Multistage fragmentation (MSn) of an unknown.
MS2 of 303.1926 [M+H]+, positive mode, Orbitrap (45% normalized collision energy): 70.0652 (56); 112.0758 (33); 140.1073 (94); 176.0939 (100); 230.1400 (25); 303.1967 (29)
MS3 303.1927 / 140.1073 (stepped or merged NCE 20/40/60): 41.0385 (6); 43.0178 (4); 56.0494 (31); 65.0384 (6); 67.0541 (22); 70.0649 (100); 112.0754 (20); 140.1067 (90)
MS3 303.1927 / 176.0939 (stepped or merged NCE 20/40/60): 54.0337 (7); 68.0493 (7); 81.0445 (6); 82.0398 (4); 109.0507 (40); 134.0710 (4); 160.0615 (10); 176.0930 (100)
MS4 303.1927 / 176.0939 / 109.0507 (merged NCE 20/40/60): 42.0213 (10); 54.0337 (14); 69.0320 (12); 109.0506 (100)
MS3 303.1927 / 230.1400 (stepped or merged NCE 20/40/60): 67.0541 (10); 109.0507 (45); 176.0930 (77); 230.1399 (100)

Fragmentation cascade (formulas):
C15H23N6O+, minus C7H9N5 gives C8H14NO+
C15H23N6O+, minus C7H13NO gives C8H10N5+
C15H23N6O+, minus C3H7NO gives C12H16N5+
{"formula": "C15H22N6O", "smiles": "CC(=O)N(C)C1CCN(c2c(C)c(C)nc3ncnn23)CC1"}
